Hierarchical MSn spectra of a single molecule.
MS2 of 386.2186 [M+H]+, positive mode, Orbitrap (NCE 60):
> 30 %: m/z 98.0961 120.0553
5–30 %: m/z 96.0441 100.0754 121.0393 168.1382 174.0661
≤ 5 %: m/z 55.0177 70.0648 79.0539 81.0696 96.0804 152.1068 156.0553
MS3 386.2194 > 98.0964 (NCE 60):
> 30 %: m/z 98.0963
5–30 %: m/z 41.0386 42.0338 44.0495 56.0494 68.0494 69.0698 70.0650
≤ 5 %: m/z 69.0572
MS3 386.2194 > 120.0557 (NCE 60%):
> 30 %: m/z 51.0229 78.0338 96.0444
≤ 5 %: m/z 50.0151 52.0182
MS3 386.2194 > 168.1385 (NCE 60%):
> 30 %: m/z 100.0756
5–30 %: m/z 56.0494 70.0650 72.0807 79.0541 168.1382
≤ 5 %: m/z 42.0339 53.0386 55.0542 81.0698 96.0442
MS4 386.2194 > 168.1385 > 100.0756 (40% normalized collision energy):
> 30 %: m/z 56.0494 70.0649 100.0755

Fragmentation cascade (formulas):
C20H28N5O3+ -(C14H16N4O3)-> C6H12N+
C20H28N5O3+ -(C14H22N2O3)-> C6H6N3+
C20H28N5O3+ -(C10H10N4O2)-> C10H18NO+ -(C5H8)-> C5H10NO+
What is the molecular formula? C20H27N5O3. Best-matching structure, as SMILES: O=C(CCc1nc(-c2ccccn2)no1)N1CCC(CN2CCOCC2)CC1.
